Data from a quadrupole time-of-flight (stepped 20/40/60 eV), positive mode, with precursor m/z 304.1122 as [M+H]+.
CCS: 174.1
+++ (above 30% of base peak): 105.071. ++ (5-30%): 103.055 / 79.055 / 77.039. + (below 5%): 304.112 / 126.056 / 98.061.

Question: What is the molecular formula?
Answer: C15H17N3O2S
Question: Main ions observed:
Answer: 105.071 C8H9+, 79.055 C6H7+, 77.039 C6H5+
Question: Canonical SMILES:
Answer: Cc1cccc(CSc2nnc(CN3CCCC3=O)o2)c1
